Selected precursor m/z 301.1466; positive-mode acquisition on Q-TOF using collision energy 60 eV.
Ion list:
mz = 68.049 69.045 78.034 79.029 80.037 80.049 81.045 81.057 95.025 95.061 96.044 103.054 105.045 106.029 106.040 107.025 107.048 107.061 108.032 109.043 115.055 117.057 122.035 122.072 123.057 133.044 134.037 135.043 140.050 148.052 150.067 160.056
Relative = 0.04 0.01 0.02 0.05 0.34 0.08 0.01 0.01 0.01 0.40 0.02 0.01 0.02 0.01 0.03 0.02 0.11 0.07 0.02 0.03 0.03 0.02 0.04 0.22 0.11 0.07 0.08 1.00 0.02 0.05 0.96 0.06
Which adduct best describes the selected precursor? [M+H]+
Give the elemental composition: C16H17FN4O
Report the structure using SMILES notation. CCc1ncc(NC(=O)N2CCc3ccc(F)cc3C2)cn1
